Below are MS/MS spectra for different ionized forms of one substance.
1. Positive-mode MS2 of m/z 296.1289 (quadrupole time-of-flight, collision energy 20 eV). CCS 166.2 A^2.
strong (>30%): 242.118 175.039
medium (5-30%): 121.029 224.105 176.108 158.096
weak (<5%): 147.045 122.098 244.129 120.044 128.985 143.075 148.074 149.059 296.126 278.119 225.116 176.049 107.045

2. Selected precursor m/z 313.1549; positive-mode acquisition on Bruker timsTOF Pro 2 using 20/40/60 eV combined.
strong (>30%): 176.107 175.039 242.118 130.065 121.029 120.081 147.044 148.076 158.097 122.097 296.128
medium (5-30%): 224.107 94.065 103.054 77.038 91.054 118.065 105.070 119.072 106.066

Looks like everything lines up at 312.1482 from 296.1289 as [M+H-NH3]+; 312.1476 from 313.1549 as [M+H]+ neutral.
- Which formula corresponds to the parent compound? C18H20N2O3
- Main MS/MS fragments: from the [M+H-NH3]+ precursor, 242.118 C15H16NO2+; 176.108 C11H14NO+; 175.039 C10H7O3+; 158.096 C11H12N+; 121.029 C7H5O2+
- Structure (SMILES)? CCc1ccccc1NC(=O)CCOc1ccccc1C(N)=O
- What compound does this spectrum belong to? 2-{2-[(2-ethylphenyl)carbamoyl]ethoxy}benzamide
